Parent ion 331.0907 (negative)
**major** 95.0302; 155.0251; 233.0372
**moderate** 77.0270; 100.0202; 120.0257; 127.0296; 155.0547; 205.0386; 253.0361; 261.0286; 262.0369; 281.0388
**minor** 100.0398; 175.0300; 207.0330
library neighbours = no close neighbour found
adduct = [M-H]-
candidate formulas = C14H15F3N2O4 (-1.3 ppm), C17H14F2N2O3 (+2.2 ppm), C15H19F2O4P (-2.8 ppm), C19H21ClOS (-6.6 ppm); 79 CHNOPSFCl formulas within 10 ppm
formula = C17H14F2N2O3
groups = amide; methoxy; nitrile; benzene ring; aryl fluoride
smiles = COc1ccc(F)c(C(=O)NCc2cc(C#N)ccc2F)c1OC
instrument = Bruker timsTOF Pro 2
collision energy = 40 eV
ccs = 183.7
